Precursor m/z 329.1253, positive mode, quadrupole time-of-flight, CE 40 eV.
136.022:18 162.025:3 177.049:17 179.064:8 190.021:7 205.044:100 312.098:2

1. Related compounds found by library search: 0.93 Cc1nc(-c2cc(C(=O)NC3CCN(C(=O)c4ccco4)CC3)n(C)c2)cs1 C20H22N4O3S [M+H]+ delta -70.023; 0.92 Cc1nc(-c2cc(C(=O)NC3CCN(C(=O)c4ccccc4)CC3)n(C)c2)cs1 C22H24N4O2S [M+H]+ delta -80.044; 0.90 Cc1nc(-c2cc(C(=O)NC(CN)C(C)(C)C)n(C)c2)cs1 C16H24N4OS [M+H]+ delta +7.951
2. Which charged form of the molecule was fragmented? [M+H]+
3. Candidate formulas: C17H12N8 (-1.4 ppm), C14H18F2N4OS (+3.3 ppm), C12H20F3N2O3P (+5.1 ppm), C18H20ClF3 (-7.7 ppm); 58 CHNOPSFCl formulas within 10 ppm
4. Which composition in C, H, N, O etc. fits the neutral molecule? C14H18F2N4OS
5. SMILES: Cc1nc(-c2cc(C(=O)NC(CCN)C(F)F)n(C)c2)cs1
